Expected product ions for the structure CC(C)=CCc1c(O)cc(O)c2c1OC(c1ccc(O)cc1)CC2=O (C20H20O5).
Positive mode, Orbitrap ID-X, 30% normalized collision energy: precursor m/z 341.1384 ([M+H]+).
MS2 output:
MAJOR: 165.0179 183.0285 285.0757
MODERATE: 121.0643 147.0438 191.0336 221.0810 341.1381
MINOR: 107.0486 179.0341
